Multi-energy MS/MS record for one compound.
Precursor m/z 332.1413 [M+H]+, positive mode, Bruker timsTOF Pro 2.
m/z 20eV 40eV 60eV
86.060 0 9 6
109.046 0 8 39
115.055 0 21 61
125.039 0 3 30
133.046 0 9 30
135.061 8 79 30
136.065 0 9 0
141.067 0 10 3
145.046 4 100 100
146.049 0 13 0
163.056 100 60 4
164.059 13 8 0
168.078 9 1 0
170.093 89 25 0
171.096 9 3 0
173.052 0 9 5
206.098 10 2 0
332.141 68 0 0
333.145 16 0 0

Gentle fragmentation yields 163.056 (C10H8FO+) as the main ion, while stronger fragmentation makes 145.046 (C10H6F+) the main ion.
FRAGMENTS	163.056 C10H8FO+, 145.046 C10H6F+, 135.061 C9H8F+, 133.046 C9H6F+, 109.046 C7H6F+
FORMULA	C17H18FN3O3
SMILES	Cc1nnc(C2CN(C(=O)C3CC3c3ccccc3F)CCO2)o1
